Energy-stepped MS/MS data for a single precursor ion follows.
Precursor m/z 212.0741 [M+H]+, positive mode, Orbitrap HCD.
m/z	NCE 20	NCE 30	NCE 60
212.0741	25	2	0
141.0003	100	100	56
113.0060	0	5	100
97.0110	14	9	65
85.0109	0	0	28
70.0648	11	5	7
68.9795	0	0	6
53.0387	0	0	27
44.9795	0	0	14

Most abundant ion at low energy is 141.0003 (C6H5O2S+); at high energy it is 113.0060 (C5H5OS+).
Fragments	141.0003 C6H5O2S+; 113.0060 C5H5OS+; 97.0110 C5H5S+; 85.0109 C4H5S+; 70.0648 C4H8N+; 53.0387 C4H5+
Formula	C10H13NO2S
Smiles	O=C(O)c1ccc(CN2CCCC2)s1
